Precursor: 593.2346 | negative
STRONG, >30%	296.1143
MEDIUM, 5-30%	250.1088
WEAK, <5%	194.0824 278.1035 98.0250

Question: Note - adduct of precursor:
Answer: [2M-H]-
Question: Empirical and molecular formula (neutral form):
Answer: C14H19NO6
Question: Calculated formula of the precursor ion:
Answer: C28H37N2O12-
Question: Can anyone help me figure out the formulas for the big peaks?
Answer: 296.1143 C14H18NO6-; 250.1088 C13H16NO4-
Question: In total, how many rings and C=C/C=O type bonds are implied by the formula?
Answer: 6
Question: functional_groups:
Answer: carboxylic acid; amide; alcohol; methoxy; benzene ring
Question: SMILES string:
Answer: COc1cc(C(=O)NCC(C)(O)C(=O)O)cc(OC)c1C
Question: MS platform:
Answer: Bruker timsTOF Pro 2
Question: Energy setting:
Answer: 20/40/60 eV combined
Question: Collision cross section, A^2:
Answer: 235.8
